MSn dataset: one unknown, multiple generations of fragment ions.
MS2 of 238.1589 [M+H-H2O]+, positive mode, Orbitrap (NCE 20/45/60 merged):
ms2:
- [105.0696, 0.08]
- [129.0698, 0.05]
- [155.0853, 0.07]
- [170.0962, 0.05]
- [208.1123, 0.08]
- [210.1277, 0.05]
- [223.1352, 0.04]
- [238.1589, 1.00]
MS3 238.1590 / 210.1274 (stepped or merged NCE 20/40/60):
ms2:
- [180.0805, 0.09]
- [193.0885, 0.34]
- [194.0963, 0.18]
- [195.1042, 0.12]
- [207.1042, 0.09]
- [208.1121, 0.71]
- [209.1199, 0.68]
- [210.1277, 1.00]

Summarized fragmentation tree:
C17H20N+, minus C2H4 gives C15H16N+
formula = C17H21NO
smiles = Cc1cccc(C#CC2(O)CCCC3NCCC32)c1
name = UNII-3I7Q54OZV9
